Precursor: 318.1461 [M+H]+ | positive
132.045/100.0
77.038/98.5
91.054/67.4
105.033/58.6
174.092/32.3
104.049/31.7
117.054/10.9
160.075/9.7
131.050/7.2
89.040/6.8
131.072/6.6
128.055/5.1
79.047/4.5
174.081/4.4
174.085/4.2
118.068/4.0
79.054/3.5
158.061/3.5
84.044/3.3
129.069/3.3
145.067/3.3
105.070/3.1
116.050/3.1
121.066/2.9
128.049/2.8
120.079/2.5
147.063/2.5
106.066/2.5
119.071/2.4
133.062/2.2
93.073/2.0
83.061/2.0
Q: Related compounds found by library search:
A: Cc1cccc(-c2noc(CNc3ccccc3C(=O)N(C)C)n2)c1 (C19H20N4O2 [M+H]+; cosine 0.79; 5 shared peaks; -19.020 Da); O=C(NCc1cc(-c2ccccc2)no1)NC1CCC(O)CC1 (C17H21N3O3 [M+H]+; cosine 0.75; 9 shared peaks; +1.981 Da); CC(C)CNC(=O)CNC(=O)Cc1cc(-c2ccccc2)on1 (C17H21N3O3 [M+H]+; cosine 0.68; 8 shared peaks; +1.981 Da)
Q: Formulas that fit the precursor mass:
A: C10H25Cl2N5O2 (+0.9 ppm), C9H19N9O2S (+1.8 ppm), C16H19N3O4 (+4.0 ppm), C17H20FN3S (+8.3 ppm), C16H22ClF2NO (+9.5 ppm); 40 CHNOPSFCl formulas within 10 ppm
Q: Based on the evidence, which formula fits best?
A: C16H19N3O4
Q: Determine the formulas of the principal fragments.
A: 174.092 C11H12NO+; 132.045 C8H6NO+; 105.033 C7H5O+; 91.054 C7H7+; 77.038 C6H5+
Q: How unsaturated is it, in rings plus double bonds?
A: 9
Q: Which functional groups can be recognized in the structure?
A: amide; methoxy; benzene ring; morpholine
Q: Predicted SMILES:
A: C1C(c2nnc(C)o2)OCCN1C(=O)C(OC)c1ccccc1
Q: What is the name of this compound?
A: 2-methoxy-1-[2-(5-methyl-1,3,4-oxadiazol-2-yl)morpholin-4-yl]-2-phenylethan-1-one
Q: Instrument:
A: Bruker timsTOF Pro 2
Q: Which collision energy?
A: 60 eV
Q: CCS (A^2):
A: 169.5
